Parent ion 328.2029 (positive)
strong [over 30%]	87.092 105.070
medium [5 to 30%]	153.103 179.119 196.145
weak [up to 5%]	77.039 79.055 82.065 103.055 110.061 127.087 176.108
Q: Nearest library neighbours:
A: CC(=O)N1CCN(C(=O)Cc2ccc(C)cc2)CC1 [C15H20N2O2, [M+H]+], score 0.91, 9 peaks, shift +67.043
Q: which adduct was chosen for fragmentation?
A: [M+H]+
Q: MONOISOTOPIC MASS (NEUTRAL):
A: 327.1947
Q: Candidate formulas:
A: C9H26FN9OS (-2.7 ppm), C19H25N3O2 (+2.9 ppm), C16H29N3O2S (-7.4 ppm), C24H25N (-9.4 ppm); 27 CHNOPSFCl formulas within 10 ppm
Q: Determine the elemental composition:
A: C19H25N3O2
Q: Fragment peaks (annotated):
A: 196.145 C10H18N3O+; 179.119 C10H15N2O+; 153.103 C8H13N2O+; 105.070 C8H9+; 103.055 C8H7+; 87.092 C4H11N2+; 79.055 C6H7+; 77.039 C6H5+
Q: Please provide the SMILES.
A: O=C(CC(C)(C)C#N)N1CCN(C(=O)Cc2ccc(C)cc2)CC1
Q: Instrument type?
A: Bruker timsTOF Pro 2
Q: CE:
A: 40 eV
Q: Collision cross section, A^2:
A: 178.7
